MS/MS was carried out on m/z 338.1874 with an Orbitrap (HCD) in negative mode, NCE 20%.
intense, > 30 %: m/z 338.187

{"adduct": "[M-H]-", "neutral_mass": "339.1947", "candidate_formulas": "C20H25N3O2 (0.0 ppm), C13H25N9S (-2.0 ppm), C17H26FN3O3 (-3.4 ppm); 14 CHNOPSFCl formulas within 5 ppm", "formula": "C20H25N3O2", "rdbe": "10"}
